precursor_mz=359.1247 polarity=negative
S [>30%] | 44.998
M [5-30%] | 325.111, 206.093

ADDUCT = [M+HCOO]-
FORMULA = C17H18N2O4
SMILES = C1CCC1C(=O)NCc1cc(-c2ccc3c(c2)OCCO3)on1
INSTRUMENT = Orbitrap ID-X
COLLISION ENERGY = NCE 15
